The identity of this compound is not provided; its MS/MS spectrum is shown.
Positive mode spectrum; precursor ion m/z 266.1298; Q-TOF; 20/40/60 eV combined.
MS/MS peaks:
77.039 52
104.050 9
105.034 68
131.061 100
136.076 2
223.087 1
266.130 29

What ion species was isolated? [M+H]+
Formula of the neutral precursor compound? C16H15N3O
Structure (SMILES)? CN(Cc1nc2ccccc2[nH]1)C(=O)c1ccccc1
Title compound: N-[(1H-1,3-benzodiazol-2-yl)methyl]-N-methylbenzamide
